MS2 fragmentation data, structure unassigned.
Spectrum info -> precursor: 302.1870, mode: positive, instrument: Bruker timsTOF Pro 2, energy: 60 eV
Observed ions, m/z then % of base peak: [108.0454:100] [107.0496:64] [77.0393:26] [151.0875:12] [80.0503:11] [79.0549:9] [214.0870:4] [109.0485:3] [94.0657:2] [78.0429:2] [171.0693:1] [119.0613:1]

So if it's [M+H]+, the molecule itself is 302.1870 - 1.0073 = 301.1797 Da.
Formula: C17H23N3O2, +2.3 ppm, RDBE 8 (one of 15 candidates at 10 ppm).
Peak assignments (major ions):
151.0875 C8H11N2O+, loss of C9H13NO
108.0454 C6H6NO+, loss of C11H18N2O
107.0496 C7H7O+, loss of C10H17N3O
80.0503 C5H6N+, loss of C12H18N2O2
77.0393 C6H5+, loss of C11H19N3O2; phenyl
Candidate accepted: CN(C)CCN(Cc1cccc(O)c1)C(=O)c1ccn(C)c1, C17H23N3O2.
